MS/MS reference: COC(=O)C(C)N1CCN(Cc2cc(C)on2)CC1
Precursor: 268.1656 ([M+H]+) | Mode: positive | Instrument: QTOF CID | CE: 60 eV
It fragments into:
MZ 98.0840 relInt 1.00, MZ 83.0604 relInt 0.56, MZ 97.0761 relInt 0.47, MZ 70.0650 relInt 0.10, MZ 82.0653 relInt 0.09, MZ 111.0912 relInt 0.06, MZ 68.0492 relInt 0.06, MZ 125.1075 relInt 0.06, MZ 69.0450 relInt 0.04, MZ 112.0991 relInt 0.03,
MZ 84.0810 relInt 0.03, MZ 113.1067 relInt 0.03, MZ 80.0494 relInt 0.02, MZ 110.0838 relInt 0.02
CCS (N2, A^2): 160.2
